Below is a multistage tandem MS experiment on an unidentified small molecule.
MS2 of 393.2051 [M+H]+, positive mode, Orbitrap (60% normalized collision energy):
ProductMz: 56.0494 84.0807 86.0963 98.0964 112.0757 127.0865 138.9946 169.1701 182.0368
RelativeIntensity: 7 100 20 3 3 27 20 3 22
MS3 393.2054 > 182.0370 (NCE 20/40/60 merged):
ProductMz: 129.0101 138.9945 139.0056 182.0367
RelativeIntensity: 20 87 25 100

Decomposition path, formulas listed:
C20H30ClN4O2+ -(C11H21N3O)-> C9H9ClNO+
{"formula": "C20H29ClN4O2", "smiles": "O=C(NCCNC(=O)N1CCCC1CN1CCCCC1)c1ccccc1Cl"}
